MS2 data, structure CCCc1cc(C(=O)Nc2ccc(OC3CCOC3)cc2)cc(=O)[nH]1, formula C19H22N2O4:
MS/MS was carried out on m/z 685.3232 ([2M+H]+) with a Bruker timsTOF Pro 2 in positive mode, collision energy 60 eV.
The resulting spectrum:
Ion at 343.1654, int. 100
Ion at 273.1232, int. 69
Ion at 164.0693, int. 4
Ion at 71.0488, int. 4
CCS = 256.4
